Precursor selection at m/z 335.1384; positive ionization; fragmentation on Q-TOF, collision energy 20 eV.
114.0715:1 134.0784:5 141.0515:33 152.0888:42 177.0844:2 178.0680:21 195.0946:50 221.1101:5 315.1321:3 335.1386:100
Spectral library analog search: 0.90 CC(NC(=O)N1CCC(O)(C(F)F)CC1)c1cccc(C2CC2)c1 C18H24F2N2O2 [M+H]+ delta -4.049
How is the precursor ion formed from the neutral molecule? [M+H]+
Formula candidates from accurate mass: C15H18F4N2O2 (+2.0 ppm), C15H27ClN2S2 (+2.1 ppm), C18H23O4P (-6.8 ppm); 64 CHNOPSFCl formulas within 10 ppm
Give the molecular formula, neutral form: C15H18F4N2O2
Which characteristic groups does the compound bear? alcohol, urea, benzene ring, piperidine, aryl fluoride
Canonical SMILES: CC(NC(=O)N1CCC(O)(C(F)F)CC1)c1ccc(F)cc1F
Record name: 4-(difluoromethyl)-N-[(1S)-1-(2,4-difluorophenyl)ethyl]-4-hydroxypiperidine-1-carboxamide
